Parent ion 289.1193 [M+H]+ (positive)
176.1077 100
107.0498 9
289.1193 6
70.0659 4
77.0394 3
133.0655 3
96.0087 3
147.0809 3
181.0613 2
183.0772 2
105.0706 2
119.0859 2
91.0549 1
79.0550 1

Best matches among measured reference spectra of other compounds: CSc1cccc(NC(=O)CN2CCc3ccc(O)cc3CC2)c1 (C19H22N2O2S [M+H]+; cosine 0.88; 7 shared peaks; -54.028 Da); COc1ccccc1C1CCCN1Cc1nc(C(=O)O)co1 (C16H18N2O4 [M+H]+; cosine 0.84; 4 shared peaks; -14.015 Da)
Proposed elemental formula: C15H16N2O4
Structure, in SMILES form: CC1CN(Cc2nc(C(=O)O)co2)Cc2ccccc2O1
Instrument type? Bruker timsTOF Pro 2
Collision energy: stepped 20/40/60 eV
